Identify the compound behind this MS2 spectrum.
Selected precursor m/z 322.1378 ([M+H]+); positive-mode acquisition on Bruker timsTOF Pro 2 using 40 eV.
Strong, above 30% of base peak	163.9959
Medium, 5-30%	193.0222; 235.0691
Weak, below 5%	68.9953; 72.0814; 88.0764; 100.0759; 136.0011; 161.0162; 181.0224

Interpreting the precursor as [M+H]+ gives M = 322.1378 - 1.0073, i.e. 321.1305 Da.
42 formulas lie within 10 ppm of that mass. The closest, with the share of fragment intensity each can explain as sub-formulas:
C13H18F3N3O3 +1.5 ppm, 100%
C11H15N9O3 +2.3 ppm, 100%
C11H23N5O2S2 +3.8 ppm, 100%
NOTE: C13H18F3N3O3 and C11H15N9O3 tie on coverage -> reporting C13H18F3N3O3 (+1.5 ppm, RDBE 5)
Annotated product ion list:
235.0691 C9H10F3N2O2+, loss of morpholine (C4H9NO)
193.0222 C6H4F3N2O2+, loss of C7H15NO
181.0224 C5H4F3N2O2+, loss of C8H15NO
163.9959 C5HF3NO2+, loss of C8H18N2O
72.0814 C4H10N+, loss of C9H9F3N2O3
Q: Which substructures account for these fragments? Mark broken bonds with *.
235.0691 *CC(C)CNC(=O)c1conc1C(F)(F)F
193.0222 *CNC(=O)c1conc1C(F)(F)F
181.0224 *NC(=O)c1conc1C(F)(F)F
163.9959 *C(=O)c1conc1C(F)(F)F
Verdict: O=C(NCC(C)CN1CCOCC1)c1conc1C(F)(F)F (formula C13H18F3N3O3).
